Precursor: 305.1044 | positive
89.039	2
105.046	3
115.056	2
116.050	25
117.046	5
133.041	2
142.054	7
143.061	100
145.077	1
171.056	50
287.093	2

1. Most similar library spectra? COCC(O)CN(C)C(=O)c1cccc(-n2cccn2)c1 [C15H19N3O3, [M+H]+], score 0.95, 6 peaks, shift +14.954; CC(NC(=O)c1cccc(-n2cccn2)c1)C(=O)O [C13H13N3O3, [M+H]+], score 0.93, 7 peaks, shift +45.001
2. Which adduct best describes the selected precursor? [M+H]+
3. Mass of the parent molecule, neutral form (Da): 304.0960
4. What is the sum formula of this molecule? C17H12N4O2
5. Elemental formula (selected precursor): C17H13N4O2+
6. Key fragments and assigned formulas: 171.056 C10H7N2O+, 143.061 C9H7N2+, 142.054 C9H6N2+, 117.046 C7H5N2+
7. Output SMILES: c1c(C#N)ccc(O)c1NC(=O)c1cccc(-n2cccn2)c1
8. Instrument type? Bruker timsTOF Pro 2
9. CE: 40 eV
